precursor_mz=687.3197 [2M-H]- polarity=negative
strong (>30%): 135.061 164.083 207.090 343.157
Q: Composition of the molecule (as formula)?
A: C18H21FN4O2
Q: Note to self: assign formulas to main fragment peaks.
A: 343.157 C18H20FN4O2-; 164.083 C8H10N3O-; 135.061 C9H8F-
Q: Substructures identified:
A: amide; alcohol; benzene ring; aryl fluoride
Q: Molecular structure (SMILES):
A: O=C(CC=Cc1ccc(F)cc1)NCC1CC(c2nnc[nH]2)CC1O
Q: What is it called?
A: 4-(4-fluorophenyl)-N-{[(1S,2S,4R)-2-hydroxy-4-(4H-1,2,4-triazol-3-yl)cyclopentyl]methyl}but-3-enamide
Q: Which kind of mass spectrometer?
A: Bruker timsTOF Pro 2
Q: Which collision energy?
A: 60 eV
Q: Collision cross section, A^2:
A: 249.7
